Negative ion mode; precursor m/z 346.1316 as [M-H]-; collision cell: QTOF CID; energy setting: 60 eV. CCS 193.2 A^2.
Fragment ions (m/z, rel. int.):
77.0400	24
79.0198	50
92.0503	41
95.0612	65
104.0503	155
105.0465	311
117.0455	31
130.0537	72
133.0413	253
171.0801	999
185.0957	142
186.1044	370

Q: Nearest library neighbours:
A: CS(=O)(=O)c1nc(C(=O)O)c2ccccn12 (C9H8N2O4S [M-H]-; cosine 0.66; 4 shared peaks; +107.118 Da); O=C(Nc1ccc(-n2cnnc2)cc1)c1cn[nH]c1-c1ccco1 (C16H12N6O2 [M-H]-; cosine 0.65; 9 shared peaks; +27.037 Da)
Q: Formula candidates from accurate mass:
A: C12H22F4N3O2P (+0.9 ppm), C19H17N5O2 (+1.9 ppm), C11H21N7O4S (+3.8 ppm); 64 CHNOPSFCl formulas within 10 ppm
Q: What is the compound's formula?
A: C19H17N5O2
Q: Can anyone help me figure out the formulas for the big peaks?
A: 186.1044 C11H12N3-, 133.0413 C7H5N2O-, 117.0455 C7H5N2-, 105.0465 C6H5N2-, 104.0503 C7H6N-, 95.0612 C5H7N2-, 92.0503 C6H6N-
Q: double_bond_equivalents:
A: 14
Q: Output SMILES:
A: Cc1ncn(-c2ccc(NC(=O)c3cn[nH]c3-c3ccco3)cc2)c1C
Q: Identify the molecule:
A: N-[4-(4,5-dimethyl-1H-imidazol-1-yl)phenyl]-5-(furan-2-yl)-1H-pyrazole-4-carboxamide
